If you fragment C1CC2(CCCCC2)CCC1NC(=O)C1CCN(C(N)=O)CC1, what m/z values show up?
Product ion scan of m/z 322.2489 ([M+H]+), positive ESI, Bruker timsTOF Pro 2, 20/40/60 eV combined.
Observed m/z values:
data <- data.frame(mzs = c(81.0706, 84.0816, 94.0663, 95.0862, 109.1022, 110.0611, 112.0767, 155.0827, 262.2172, 305.2233, 322.2498),
  intensities = c(35, 97, 24, 179, 39, 29, 999, 37, 56, 533, 192))
Collision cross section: 188.8
